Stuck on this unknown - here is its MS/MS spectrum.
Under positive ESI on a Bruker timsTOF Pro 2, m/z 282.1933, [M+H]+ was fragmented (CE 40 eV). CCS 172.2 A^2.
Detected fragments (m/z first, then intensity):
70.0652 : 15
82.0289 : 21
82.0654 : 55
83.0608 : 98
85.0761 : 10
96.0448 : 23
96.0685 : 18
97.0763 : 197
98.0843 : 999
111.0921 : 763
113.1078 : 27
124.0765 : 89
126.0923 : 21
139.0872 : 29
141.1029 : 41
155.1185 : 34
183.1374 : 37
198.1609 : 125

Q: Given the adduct [M+H]+, what is the neutral mass? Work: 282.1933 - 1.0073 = 281.1860 Da.
Candidates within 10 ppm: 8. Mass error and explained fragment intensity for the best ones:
C10H24FN5O3 -1.0 ppm, 45%
C13H23N5O2 +3.0 ppm, 100%
C8H21F2N9 -9.9 ppm, 92%
C8H21F2N9 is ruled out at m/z 124.0765, a fragment that C13H23N5O2 explains as C7H10NO+.
Selected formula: C13H23N5O2 (error +3.0 ppm, RDBE 5).
Taking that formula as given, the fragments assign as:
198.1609 C10H20N3O+, loss of C3H4N2O
155.1185 C8H15N2O+, loss of C5H9N3O
141.1029 C7H13N2O+, loss of C6H11N3O
124.0765 C7H10NO+, loss of C6H14N4O
111.0921 C6H11N2+, loss of C7H13N3O2
98.0843 C5H10N2+, loss of C8H14N3O2
97.0763 C5H9N2+, loss of C8H15N3O2
83.0608 C4H7N2+, loss of C9H17N3O2
82.0654 C5H8N+, loss of C8H16N4O2
Substructure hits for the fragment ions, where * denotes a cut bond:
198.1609 *CN1CCN(CC(=O)NCCC)CC1
111.0921 *CN1CCN(C*)CC1
83.0608 *N1CCN(*)CC1
Compound: 2-{4-[(5-methyl-1,3,4-oxadiazol-2-yl)methyl]piperazin-1-yl}-N-propylacetamide. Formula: C13H23N5O2. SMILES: CCCNC(=O)CN1CCN(Cc2nnc(C)o2)CC1.
